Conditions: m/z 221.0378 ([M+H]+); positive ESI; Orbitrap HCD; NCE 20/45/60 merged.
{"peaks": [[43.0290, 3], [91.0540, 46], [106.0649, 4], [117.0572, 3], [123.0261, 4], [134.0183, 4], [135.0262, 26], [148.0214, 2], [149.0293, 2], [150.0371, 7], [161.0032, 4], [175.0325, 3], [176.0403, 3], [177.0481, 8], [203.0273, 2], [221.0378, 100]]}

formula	C10H8N2O2S
smiles	Nc1nc(-c2ccc(C(=O)O)cc2)cs1
